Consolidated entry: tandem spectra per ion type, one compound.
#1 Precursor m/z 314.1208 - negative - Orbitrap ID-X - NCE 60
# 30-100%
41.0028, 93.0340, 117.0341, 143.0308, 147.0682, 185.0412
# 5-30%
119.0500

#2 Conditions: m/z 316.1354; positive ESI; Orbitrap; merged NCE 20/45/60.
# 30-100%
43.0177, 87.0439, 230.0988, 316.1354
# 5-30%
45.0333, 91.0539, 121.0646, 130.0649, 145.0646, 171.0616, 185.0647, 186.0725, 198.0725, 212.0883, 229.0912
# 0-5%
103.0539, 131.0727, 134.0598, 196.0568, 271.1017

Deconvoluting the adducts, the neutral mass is 315.1281 from 314.1208 as [M-H]-, 315.1281 from 316.1354 as [M+H]+.
From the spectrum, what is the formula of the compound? C15H19F2NO4
Dominant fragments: from the [M-H]- precursor, 143.0308 C10H4F-; 119.0500 C8H7O-; 117.0341 C8H5O-; 93.0340 C6H5O-; 41.0028 C2HO-
What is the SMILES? c1cc(C2CN(CCCC(=O)O)CCO2)ccc1OC(F)F
